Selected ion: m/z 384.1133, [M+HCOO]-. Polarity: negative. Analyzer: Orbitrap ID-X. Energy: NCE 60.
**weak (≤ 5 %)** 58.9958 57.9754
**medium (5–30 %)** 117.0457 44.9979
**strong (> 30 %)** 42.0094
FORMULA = C17H17N5OS
SMILES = c1ccc(C)cc1NC(=O)CCSc1nnnn1-c1ccccc1
